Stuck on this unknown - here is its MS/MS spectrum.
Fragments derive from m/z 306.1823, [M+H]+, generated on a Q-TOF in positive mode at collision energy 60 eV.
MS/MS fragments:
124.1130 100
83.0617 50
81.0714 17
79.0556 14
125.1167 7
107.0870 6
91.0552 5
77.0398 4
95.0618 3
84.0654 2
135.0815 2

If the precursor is [M+H]+, then M = 306.1823 - 1.0073 = 305.1750 Da.
17 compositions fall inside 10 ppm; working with C16H23N3O3 (+3.5 ppm; RDBE 7).
Annotated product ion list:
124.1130 C8H14N+, loss of C8H10N2O3
107.0870 C8H11+, loss of C8H13N3O3
83.0617 C4H7N2+, loss of C12H17NO3
81.0714 C6H9+, loss of C10H15N3O3
79.0556 C6H7+, loss of C10H17N3O3
Bond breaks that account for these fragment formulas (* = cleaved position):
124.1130 *C1CC2CCCCC2N1*
83.0617 *n1cc(C)cn1
81.0714 *C1CCCCC1*
79.0556 *C1CCCCC1*
This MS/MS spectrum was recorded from Cc1cnn(CCC(=O)N2C(C(=O)O)CC3CCCCC32)c1, which has the formula C16H23N3O3.
